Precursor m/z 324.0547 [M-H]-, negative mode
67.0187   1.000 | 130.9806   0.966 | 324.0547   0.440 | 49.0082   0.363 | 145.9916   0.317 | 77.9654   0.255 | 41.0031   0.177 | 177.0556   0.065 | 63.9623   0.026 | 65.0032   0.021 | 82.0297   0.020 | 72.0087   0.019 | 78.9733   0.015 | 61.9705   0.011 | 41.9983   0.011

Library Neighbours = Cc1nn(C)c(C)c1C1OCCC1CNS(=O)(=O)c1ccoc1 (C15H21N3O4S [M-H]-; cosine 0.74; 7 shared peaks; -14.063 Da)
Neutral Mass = 325.0620
Formula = C14H15NO6S
Fragments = 145.9916 C4H4NO3S-; 130.9806 C4H3O3S-; 77.9654 NO2S-; 67.0187 C4H3O-; 49.0082 C4H-
Smiles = COc1cccc(CC(NS(=O)(=O)c2ccoc2)C(=O)O)c1
Instrument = Orbitrap ID-X, MSn scans merged into one pseudo-MS2
Collision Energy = NCE 20/30/40/60 merged
